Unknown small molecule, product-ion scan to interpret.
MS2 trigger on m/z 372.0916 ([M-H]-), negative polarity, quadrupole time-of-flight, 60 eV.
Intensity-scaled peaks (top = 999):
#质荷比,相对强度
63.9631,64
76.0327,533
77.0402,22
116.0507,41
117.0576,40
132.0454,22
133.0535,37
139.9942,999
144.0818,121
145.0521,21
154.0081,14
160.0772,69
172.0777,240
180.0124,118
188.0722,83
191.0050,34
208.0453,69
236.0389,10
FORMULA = C19H19NO5S
SMILES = O=C(O)C1CCCN1C(=O)c1ccc(S(=O)(=O)Cc2ccccc2)cc1
